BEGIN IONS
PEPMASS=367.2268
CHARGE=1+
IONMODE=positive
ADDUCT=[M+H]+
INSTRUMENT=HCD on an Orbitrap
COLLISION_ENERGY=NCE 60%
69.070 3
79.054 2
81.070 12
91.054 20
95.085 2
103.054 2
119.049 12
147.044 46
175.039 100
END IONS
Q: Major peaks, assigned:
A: 175.039 C10H7O3+; 147.044 C9H7O2+; 91.054 C7H7+
Q: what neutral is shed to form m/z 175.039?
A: C14H24
Q: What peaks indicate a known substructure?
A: 91.054 = benzyl/tropylium, 69.070 = prenyl cation
Q: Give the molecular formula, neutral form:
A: C24H30O3
Q: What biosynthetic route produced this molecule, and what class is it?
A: Shikimates and Phenylpropanoids / Coumarins / Simple coumarins
Q: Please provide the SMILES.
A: C(C=C(C)CCC=C(C)C)Oc1ccc2ccc(=O)oc2c1CC=C(C)C
Q: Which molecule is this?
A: O-geranylosthenol
